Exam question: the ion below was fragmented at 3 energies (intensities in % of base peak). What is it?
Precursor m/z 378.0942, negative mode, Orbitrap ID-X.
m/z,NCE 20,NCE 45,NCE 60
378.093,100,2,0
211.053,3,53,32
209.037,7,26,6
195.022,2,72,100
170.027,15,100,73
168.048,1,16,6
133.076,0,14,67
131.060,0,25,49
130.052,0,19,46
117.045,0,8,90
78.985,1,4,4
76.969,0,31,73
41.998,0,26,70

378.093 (C17H20N3O3S2-) dominates at low energy and 195.022 (C8H7N2O2S-) at high energy.
Adduct	[M-H]-
Fragments	211.053 C9H11N2O2S-, 209.037 C9H9N2O2S-, 195.022 C8H7N2O2S-, 170.027 C7H8NO2S-, 168.048 C8H10NOS-, 133.076 C8H9N2-, 131.060 C8H7N2-, 76.969 CHO2S-
Formula	C17H21N3O3S2
Smiles	c1c(C(=O)NN=C(C)c2ccc(NS(C)(=O)=O)cc2)csc1CCC
